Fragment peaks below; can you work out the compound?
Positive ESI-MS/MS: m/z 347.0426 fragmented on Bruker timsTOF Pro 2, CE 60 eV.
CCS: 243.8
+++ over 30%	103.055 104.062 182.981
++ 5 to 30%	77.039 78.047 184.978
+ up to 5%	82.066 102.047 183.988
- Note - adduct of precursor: [M+H]+
- Proposed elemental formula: C13H19BrN2O2S
- Suggested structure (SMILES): C1CN(Cc2cccc(C)c2Br)CCC1S(N)(=O)=O
